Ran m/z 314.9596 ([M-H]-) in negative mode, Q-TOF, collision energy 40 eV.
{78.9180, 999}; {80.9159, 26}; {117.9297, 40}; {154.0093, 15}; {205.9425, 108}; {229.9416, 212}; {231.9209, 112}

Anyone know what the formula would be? C11H7BrF2N2O2
Write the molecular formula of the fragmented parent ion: C11H6BrF2N2O2-
Exercise: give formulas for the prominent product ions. 231.9209 C7HBrF2NO-, 205.9425 C6H3BrF2N-, 78.9180 Br-
Annotation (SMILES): Cc1cc(C(=O)Nc2cc(F)cc(F)c2Br)on1
